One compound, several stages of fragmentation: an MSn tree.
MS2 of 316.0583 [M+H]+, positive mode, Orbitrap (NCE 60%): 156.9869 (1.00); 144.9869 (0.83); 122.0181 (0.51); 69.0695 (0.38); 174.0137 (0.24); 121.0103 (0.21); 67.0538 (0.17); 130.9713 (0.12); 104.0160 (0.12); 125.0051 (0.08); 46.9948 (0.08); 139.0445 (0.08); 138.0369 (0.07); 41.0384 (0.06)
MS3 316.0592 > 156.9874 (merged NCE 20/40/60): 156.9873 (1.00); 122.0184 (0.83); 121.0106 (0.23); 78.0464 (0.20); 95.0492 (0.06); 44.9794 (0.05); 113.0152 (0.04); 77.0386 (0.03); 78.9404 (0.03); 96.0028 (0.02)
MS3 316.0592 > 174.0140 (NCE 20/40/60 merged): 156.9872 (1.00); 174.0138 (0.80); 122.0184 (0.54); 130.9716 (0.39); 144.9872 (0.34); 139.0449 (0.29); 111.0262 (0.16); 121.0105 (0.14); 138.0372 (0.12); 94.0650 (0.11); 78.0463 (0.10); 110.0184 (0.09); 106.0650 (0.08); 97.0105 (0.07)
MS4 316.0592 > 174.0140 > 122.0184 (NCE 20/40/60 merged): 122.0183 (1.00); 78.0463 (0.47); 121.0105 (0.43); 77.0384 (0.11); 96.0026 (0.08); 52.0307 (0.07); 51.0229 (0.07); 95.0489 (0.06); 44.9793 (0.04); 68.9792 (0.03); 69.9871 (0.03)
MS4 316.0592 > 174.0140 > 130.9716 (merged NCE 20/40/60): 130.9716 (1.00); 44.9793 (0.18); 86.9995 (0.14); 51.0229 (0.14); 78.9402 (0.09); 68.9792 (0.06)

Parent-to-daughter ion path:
C14H19ClNOS2+ -(C7H13NOS)-> C7H6ClS+
C14H19ClNOS2+ -(C7H10OS)-> C7H9ClNS+ -(ClH3N)-> C7H6S+
C14H19ClNOS2+ -(C7H10OS)-> C7H9ClNS+ -(C2H5N)-> C5H4ClS+
formula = C14H18ClNOS2
smiles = O=C(CSC1CCCC1)N1CCc2sc(Cl)cc2C1
